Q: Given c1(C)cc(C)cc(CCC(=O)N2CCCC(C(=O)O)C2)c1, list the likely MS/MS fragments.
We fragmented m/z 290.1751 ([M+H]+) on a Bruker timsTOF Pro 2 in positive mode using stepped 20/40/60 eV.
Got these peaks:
Abundant, > 30 % | 130.087 [C6H12NO2+] / 119.086 [C9H11+] / 290.176 [C17H24NO3+] / 133.102 [C10H13+] / 112.076 [C6H10NO+] / 84.081 [C5H10N+]
Less abundant, 5–30 % | 91.055 [C7H7+] / 272.165 [C17H22NO2+] / 105.070 [C8H9+] / 117.070 [C9H9+] / 161.097 [C11H13O+] / 244.171 [C16H22NO+]
Low abundance, ≤ 5 % | 115.054 [C9H7+] / 103.055 [C8H7+] / 104.062 [C8H8+] / 77.039 [C6H5+] / 118.078 [C9H10+] / 79.055 [C6H7+] / 93.070 [C7H9+]
